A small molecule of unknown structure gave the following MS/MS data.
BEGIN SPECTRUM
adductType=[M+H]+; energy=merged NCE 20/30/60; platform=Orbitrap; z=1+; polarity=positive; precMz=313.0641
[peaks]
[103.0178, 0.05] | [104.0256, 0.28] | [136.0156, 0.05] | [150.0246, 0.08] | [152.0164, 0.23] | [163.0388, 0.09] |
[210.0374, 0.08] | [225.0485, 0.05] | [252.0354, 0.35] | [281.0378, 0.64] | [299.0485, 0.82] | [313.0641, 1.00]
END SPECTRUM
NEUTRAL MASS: 312.0569
PRECURSOR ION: C16H13N2O3S+
FRAGMENTS: 299.0485 C15H11N2O3S+, 281.0378 C15H9N2O2S+, 252.0354 C14H8N2OS+
NEUTRAL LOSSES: CH4O (methanol) to 281.0378
FORMULA: C16H12N2O3S
RDBE: 12
GROUPS: ester, amide, methoxy, benzene ring, thiazole
SMILES: COC(=O)c1ccc(C(=O)Nc2ccc3scnc3c2)cc1
